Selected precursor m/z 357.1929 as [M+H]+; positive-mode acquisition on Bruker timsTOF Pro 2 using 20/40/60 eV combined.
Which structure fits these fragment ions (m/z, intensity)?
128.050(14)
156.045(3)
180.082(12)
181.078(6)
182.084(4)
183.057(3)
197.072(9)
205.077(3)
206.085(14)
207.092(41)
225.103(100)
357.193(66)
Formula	C19H24N4O3
Smiles	CCOC(=O)NCCNC(=O)c1cc2ccccc2nc1N1CCCC1
Name	ethyl N-(2-{[2-(pyrrolidin-1-yl)quinolin-3-yl]formamido}ethyl)carbamate
